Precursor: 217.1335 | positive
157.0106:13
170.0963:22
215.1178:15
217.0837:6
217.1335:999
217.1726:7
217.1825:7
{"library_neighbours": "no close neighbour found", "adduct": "[M+H]+", "formula": "C13H16N2O", "groups": "lactam, secondary amine, benzene ring, piperidine", "smiles": "Cc1ccc2c(c1)C1(CCNCC1)C(=O)N2", "name": "5-Methylspiro[indoline-3,4'-piperidin]-2-one", "instrument": "Orbitrap ID-X", "collision_energy": "NCE 20"}
